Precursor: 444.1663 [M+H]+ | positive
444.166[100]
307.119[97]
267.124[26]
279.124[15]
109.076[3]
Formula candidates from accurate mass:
C15H31FN5O3PS2 (+0.1 ppm), C24H21N5O4 (-0.7 ppm), C23H25NO8 (+2.3 ppm), C16H28ClF2N5O3S (+4.7 ppm); 95 CHNOPSFCl formulas within 5 ppm
Formula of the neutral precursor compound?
C24H21N5O4
For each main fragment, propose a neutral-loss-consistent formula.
307.119 C17H15N4O2+, 279.124 C16H15N4O+, 267.124 C15H15N4O+
Which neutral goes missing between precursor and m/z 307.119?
C7H7NO2
What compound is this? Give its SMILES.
Cc1cc(C)n(-c2nc(-c3ccccc3)cc(=O)n2CC(=O)Nc2ccc3c(c2)OCO3)n1
MS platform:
Orbitrap ID-X
Collision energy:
NCE 20%
